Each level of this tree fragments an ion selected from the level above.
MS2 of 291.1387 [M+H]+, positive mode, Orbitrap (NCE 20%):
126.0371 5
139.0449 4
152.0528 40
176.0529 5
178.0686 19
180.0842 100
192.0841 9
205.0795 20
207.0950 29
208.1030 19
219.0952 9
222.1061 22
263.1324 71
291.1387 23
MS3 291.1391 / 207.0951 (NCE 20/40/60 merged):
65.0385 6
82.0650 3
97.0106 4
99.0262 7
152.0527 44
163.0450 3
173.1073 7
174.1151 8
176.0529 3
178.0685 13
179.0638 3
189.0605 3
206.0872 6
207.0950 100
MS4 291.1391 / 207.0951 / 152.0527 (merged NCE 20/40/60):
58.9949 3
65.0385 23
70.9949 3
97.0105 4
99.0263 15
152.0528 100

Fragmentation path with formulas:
C13H19N6S+, minus C2H4N4 gives C11H15N2S+, minus C3H5N gives C8H10NS+
- State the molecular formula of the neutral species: C13H18N6S
- Compound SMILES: Cn1nnnc1N1CCCC(c2nc3c(s2)CCC3)C1
